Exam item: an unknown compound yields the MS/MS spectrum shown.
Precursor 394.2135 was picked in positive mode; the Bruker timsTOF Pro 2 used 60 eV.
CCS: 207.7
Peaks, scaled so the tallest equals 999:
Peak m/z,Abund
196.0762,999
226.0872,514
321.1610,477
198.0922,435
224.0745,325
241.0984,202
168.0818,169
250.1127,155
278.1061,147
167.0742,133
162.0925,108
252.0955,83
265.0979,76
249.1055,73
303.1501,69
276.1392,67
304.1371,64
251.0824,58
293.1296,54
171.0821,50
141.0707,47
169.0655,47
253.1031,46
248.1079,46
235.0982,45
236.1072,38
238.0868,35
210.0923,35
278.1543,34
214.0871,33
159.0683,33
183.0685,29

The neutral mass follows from [M+H]+ as 394.2135 - 1.0073 = 393.2062 Da.
Exam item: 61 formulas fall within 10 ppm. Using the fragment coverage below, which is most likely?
C16H27N9OS +0.8 ppm, 94%
C23H27N3O3 +2.5 ppm, 97%
C13H25F2N9O3 +3.5 ppm, 81%
C21H24FN7 -3.8 ppm, 76%
C17H28N7O2P +5.1 ppm, 89%
The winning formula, C23H27N3O3, shows a +2.5 ppm deviation and RDBE 12.
Diagnostic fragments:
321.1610 C20H21N2O2+, loss of C3H7NO
241.0984 C14H13N2O2+, loss of C9H15NO
226.0872 C14H12NO2+, loss of C9H16N2O
198.0922 C13H12NO+, loss of C10H16N2O2
196.0762 C13H10NO+, loss of C10H18N2O2
Putative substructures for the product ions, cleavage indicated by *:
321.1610 *C1(NC(=O)c2cncc(-c3ccc4c(c3)CCO4)c2)CCCCC1
241.0984 *NC(=O)c1cncc(-c2ccc3c(c2)CCO3)c1
226.0872 *C(=O)c1cncc(-c2ccc3c(c2)CCO3)c1
198.0922 *c1cncc(-c2ccc3c(c2)CCO3)c1
Formula C23H27N3O3 - structure CN(C)C(=O)C1(NC(=O)c2cncc(-c3ccc4c(c3)CCO4)c2)CCCCC1.
